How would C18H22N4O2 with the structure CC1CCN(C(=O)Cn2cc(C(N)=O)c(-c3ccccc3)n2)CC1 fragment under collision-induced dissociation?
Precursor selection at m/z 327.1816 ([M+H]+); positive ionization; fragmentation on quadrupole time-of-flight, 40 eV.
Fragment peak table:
[98.098  1000, 112.113  606, 140.108  189, 144.045  165, 157.077  554, 171.056  102, 172.088  115, 173.072  152, 183.056  405, 200.083  408, 284.176  183, 310.156  557]
